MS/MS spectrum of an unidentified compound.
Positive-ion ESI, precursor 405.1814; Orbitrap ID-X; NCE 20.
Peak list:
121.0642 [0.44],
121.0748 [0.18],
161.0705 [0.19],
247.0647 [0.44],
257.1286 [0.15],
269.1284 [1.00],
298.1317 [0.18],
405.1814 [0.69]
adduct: [M+H]+
formula: C24H24N2O4
smiles: Cc1ccc(OCC(=O)Nc2ccc(NC(=O)COc3ccc(C)cc3)cc2)cc1
